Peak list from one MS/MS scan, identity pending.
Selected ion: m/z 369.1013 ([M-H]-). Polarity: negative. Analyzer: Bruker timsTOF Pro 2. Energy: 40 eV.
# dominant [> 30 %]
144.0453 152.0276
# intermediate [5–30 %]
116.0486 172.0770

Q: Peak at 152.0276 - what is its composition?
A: C8H7ClN-
Q: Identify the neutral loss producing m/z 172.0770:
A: C9H8ClNO2
Q: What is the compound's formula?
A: C20H19ClN2O3
Q: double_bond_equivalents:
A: 12
Q: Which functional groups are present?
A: amide; phenol; benzene ring; pyrrolidine; aryl chloride
Q: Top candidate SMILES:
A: O=C(C1CCCN1C(=O)c1ccccc1O)N1CCc2c(Cl)cccc21
